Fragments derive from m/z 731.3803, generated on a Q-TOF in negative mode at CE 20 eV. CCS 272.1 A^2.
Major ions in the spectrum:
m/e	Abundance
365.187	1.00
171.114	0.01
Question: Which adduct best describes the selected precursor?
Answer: [2M-H]-
Question: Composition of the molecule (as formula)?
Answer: C22H26N2O3
Question: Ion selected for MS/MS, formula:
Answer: C44H51N4O6-
Question: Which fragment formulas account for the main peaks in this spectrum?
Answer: 365.187 C22H25N2O3-
Question: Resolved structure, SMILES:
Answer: CC(CC(=O)O)N1CCN(C(=O)C(c2ccccc2)c2ccccc2)CC1
